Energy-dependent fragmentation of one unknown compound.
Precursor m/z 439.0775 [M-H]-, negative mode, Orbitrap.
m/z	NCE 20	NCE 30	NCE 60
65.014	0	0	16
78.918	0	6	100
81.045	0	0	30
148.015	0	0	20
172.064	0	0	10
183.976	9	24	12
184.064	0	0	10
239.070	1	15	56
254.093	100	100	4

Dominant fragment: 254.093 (C14H12N3O2-) at low energy, 78.918 (Br-) at high energy.
Question: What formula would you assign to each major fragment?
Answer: 254.093 C14H12N3O2-; 239.070 C13H9N3O2-; 183.976 C7H7BrN-; 81.045 C4H5N2-; 78.918 Br-; 65.014 C3HN2-
Question: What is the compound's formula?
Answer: C21H21BrN4O2
Question: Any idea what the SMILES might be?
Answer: Cc1cc(Br)ccc1NC(=O)CN(C)C(=O)c1cc(Cc2ccccc2)[nH]n1
